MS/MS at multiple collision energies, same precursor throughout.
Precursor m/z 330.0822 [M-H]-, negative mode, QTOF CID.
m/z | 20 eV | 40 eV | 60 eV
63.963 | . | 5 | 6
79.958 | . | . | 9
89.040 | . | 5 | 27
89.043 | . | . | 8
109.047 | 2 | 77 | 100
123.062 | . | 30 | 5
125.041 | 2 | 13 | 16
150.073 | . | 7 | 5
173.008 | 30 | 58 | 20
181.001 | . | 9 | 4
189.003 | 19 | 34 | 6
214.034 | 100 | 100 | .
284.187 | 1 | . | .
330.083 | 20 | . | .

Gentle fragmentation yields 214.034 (C9H9FNO2S-) as the main ion, while stronger fragmentation makes 109.047 (C7H6F-) the main ion.
Fragments: 214.034 C9H9FNO2S-; 173.008 C7H6FO2S-; 109.047 C7H6F-; 89.040 C7H5-
Formula: C14H18FNO5S
Smiles: Cc1ccc(S(=O)(=O)N2CC(C)(C)OCC2C(=O)O)cc1F
